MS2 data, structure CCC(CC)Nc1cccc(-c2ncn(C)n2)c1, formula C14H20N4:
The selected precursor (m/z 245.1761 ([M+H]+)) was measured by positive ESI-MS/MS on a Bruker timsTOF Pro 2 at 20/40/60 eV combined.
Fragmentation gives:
90.0347|24 [C6H4N+];92.0501|31 [C6H6N+];119.0613|70;134.0722|60;158.0724|60 [C9H8N3+];175.0989|999 [C9H11N4+];245.1768|27 [C14H21N4+]
